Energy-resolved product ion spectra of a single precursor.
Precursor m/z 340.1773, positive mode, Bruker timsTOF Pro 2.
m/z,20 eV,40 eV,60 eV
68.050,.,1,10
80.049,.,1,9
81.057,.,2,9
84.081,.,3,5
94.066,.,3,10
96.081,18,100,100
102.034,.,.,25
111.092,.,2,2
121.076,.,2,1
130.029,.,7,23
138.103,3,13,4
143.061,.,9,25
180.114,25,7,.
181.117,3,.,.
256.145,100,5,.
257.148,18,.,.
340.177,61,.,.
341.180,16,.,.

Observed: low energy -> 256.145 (C15H18N3O+) base peak; high energy -> 96.081 (C6H10N+) base peak.
adduct	[M+H]+
fragments	256.145 C15H18N3O+; 180.114 C9H14N3O+; 143.061 C9H7N2+; 138.103 C7H12N3+; 130.029 C8H4NO+; 102.034 C7H4N+; 96.081 C6H10N+; 94.066 C6H8N+
formula	C18H21N5O2
smiles	Cc1nc(CN2CCCC(N(C)C(=O)c3ccc(C#N)cc3)C2)no1
